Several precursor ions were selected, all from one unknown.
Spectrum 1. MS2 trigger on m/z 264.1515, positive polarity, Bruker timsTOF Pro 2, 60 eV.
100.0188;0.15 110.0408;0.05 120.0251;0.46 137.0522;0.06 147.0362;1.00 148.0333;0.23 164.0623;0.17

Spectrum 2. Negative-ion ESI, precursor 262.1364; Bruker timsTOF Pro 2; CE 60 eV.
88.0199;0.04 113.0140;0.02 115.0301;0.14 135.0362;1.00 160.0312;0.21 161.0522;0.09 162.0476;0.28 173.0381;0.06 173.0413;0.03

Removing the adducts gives 263.1442 from 264.1515 as [M+H]+, 263.1437 from 262.1364 as [M-H]-.
Formula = C14H18FN3O
Fragments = from the [M-H]- precursor, 162.0476 C8H5FN3-, 161.0522 C9H6FN2-, 160.0312 C8H3FN3-
Smiles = c1cc2ncnc(NC(CCO)C(C)C)c2cc1F
